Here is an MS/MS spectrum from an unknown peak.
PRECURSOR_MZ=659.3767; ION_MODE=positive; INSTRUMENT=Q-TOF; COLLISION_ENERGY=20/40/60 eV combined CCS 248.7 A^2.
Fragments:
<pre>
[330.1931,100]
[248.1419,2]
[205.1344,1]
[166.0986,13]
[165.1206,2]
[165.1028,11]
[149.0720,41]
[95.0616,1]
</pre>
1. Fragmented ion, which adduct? [2M+H]+
2. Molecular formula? C17H23N5O2
3. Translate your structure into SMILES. CN(C)c1ccc(C(=O)NC2CCCOC2c2cnn(C)c2)cn1
